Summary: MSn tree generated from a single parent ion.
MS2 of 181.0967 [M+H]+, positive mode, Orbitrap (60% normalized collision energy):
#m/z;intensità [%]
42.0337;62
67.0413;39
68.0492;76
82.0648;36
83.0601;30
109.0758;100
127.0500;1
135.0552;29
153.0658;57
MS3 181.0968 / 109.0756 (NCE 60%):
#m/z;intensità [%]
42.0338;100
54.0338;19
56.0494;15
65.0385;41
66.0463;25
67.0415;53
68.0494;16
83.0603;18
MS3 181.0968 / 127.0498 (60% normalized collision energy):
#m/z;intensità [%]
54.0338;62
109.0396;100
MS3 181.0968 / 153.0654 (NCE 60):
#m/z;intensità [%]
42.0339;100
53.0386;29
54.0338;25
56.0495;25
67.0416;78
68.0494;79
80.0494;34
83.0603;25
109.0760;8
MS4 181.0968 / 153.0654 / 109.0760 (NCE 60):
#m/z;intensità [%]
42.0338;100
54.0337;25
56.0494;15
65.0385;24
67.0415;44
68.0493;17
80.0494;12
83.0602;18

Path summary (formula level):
C9H13N2O2+, minus C3H4O2 gives C6H9N2+
C9H13N2O2+, minus C4H6 gives C5H7N2O2+
C9H13N2O2+, minus C2H4 gives C7H9N2O2+, minus CO2 gives C6H9N2+
Formula: C9H12N2O2
Smiles: n1cc(C(=O)O)c(C2CCC2)n1C
Name: 5-Cyclobutyl-1-methyl-1H-pyrazole-4-carboxylic acid
